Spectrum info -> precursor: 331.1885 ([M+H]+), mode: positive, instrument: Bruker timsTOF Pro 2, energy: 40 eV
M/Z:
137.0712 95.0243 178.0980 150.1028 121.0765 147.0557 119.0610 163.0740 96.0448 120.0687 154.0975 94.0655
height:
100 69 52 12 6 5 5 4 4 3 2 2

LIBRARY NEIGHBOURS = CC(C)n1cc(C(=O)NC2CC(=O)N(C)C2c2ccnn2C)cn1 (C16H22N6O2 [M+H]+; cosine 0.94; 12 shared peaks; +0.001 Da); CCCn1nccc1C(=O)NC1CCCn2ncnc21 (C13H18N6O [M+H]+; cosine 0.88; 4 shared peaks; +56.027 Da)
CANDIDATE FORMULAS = C8H24ClFN10O (+1.6 ppm), C16H22N6O2 (+2.4 ppm), C15H27ClN4O2 (-3.1 ppm), C18H28F2OS (-5.1 ppm), C16H24F6 (+9.1 ppm); 38 CHNOPSFCl formulas within 10 ppm
FORMULA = C16H22N6O2
SMILES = CCCn1cc(C(=O)NC2CC(=O)N(C)C2c2ccnn2C)cn1
